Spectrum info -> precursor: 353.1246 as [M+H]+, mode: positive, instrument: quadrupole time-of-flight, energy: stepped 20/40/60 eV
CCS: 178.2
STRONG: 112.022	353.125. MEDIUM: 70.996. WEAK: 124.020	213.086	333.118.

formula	C16H18F2N4OS
groups	amide, tertiary amine, pyridine, pyrrolidine, thiazole, aryl fluoride
smiles	C1(F)CC(CNC(=O)c2ccncc2F)N(Cc2csc(C)n2)C1
